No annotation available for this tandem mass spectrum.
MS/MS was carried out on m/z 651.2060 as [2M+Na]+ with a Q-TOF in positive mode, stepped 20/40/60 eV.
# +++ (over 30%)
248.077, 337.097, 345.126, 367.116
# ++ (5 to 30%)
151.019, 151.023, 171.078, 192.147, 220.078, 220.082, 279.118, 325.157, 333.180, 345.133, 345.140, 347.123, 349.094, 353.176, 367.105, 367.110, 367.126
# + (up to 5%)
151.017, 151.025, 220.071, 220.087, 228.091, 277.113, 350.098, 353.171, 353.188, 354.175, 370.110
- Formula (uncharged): C17H18N2O2S
- Best-matching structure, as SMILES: Cc1cc(C(=O)Nc2ccc3c(c2)CCCC(=O)N3)sc1C
